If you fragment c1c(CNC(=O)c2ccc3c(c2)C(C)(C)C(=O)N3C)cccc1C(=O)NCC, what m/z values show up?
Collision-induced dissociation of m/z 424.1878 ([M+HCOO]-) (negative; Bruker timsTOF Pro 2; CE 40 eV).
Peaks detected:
>30% | 203.0824	378.1840
5-30% | 104.0507	132.0452	174.0917	175.0872	305.1300	307.1444
<5% | 148.0763
Collision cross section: 206.9
